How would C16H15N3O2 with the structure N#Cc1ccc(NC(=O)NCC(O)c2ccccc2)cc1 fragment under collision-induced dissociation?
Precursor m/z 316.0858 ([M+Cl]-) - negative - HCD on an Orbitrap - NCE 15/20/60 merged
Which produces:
41.998 6 CNO-
117.045 100 C7H5N2-
162.055 39 C9H8NO2-
280.108 55 C16H14N3O2-
316.085 5
